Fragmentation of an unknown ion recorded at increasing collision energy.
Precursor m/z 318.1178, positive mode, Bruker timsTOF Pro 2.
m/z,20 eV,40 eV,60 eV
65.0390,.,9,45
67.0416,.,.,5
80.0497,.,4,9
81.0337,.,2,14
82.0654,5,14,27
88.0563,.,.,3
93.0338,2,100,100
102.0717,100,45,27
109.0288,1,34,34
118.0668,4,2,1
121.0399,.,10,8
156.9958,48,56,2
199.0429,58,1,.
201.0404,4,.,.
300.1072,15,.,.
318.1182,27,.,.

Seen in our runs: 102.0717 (C5H9FN+) tops the low-energy scan, 93.0338 (C6H5O+) tops the high-energy scan.
1. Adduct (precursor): [M+H]+
2. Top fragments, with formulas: 300.1072 C14H19FNO3S+; 199.0429 C9H11O3S+; 156.9958 C6H5O3S+; 102.0717 C5H9FN+; 93.0338 C6H5O+; 82.0654 C5H8N+; 81.0337 C5H5O+; 65.0390 C5H5+
3. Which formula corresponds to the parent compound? C14H20FNO4S
4. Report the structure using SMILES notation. CC(C)Oc1ccc(S(=O)(=O)N2CC(F)CC2CO)cc1
